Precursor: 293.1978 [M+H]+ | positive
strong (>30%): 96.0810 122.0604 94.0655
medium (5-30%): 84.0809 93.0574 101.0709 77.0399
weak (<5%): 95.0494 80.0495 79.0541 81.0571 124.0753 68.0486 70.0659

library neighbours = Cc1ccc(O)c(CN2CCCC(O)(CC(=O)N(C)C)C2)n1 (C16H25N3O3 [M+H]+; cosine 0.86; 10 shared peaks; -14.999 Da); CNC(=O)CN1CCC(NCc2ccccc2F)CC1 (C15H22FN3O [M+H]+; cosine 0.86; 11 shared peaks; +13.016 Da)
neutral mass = 292.1899
formula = C15H24N4O2
precursor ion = C15H25N4O2+
smiles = CNC(=O)CN1CCC(NCc2nc(C)ccc2O)CC1
name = 2-(4-{[(3-hydroxy-6-methylpyridin-2-yl)methyl]amino}piperidin-1-yl)-N-methylacetamide
instrument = Bruker timsTOF Pro 2
collision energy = 60 eV
ccs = 170.8
